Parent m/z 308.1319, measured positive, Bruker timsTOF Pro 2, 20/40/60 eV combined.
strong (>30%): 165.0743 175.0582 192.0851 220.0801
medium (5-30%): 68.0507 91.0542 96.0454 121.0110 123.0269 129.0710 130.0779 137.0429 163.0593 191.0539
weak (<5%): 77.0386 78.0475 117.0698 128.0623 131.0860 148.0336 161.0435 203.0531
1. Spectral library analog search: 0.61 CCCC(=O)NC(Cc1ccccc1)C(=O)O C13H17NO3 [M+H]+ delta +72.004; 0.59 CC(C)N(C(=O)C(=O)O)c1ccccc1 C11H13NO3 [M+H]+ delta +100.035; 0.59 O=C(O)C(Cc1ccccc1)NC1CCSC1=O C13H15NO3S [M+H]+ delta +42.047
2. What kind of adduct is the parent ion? [M+H]+
3. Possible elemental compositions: C9H21N7OS2 (-0.9 ppm), C16H21NO3S (+1.3 ppm), C11H16F3N5O2 (-3.2 ppm), C11H22ClN5OS (+4.1 ppm), C14H18FN5S (-6.7 ppm); 32 CHNOPSFCl formulas within 10 ppm
4. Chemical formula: C16H21NO3S
5. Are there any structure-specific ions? 91.0542 = benzyl/tropylium
6. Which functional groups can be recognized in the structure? ester, lactam, thioether, benzene ring
7. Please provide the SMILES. CCCC(=O)OCc1cccc(SC2CCN(C)C2=O)c1
